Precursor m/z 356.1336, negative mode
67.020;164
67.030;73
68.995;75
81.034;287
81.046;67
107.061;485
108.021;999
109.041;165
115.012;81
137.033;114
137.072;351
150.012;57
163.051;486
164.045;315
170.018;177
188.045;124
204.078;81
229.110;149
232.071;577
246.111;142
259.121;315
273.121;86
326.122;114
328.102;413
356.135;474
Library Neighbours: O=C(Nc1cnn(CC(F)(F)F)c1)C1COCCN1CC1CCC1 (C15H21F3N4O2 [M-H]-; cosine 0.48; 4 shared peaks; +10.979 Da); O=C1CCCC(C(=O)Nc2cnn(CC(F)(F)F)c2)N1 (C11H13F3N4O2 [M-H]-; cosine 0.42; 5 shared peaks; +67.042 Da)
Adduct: [M-H]-
Candidate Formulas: C13H23N7OS2 (+0.9 ppm), C15H18F3N5O2 (-1.1 ppm), C10H21F6N5S (-3.7 ppm), C15H30Cl2NO2P (+4.9 ppm), C17H25ClFN3S (-9.2 ppm); 65 CHNOPSFCl formulas within 10 ppm
Formula: C15H18F3N5O2
Fragments: 328.102 C13H13F3N5O2-, 259.121 C13H15N4O2-, 232.071 C9H9F3N3O-, 164.045 C5H5F3N3-, 163.051 C8H7N2O2-, 137.072 C7H9N2O-, 108.021 C4H2N3O-, 107.061 C6H7N2-
Name: (2R,3R)-2-(1-ethyl-1H-imidazol-2-yl)-N-[1-(2,2,2-trifluoroethyl)-1H-pyrazol-4-yl]oxolane-3-carboxamide
Smiles: CCn1ccnc1C1OCCC1C(=O)Nc1cnn(CC(F)(F)F)c1
Instrument: Bruker timsTOF Pro 2
Collision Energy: 40 eV
Ccs: 192.3
